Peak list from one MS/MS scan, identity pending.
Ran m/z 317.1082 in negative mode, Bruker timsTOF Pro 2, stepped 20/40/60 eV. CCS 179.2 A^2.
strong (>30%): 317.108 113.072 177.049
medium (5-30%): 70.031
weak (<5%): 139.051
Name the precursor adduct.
[M-H]-
Top-ranked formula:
C15H18N4O2S
Please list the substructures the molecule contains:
amide, urea, benzene ring, pyrrolidine, thiazole
Annotation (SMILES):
CCc1ccc2nc(NC(=O)N3CCC(C(N)=O)C3)sc2c1
